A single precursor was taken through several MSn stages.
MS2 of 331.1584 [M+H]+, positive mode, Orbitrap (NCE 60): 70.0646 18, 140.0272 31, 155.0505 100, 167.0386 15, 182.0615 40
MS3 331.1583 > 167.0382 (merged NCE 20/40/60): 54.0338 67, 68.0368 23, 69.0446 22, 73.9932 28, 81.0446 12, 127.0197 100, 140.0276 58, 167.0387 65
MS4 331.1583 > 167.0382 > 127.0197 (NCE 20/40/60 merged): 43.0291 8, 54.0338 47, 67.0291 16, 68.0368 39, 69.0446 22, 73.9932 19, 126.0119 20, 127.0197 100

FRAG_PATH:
C17H23N4OS+ -(C11H16O)-> C6H7N4S+ -(C2H2N)-> C4H5N3S+
What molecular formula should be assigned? C17H22N4OS. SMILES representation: CC(C)c1nnc2sc(COc3ccc(C(C)(C)C)cc3)nn12.
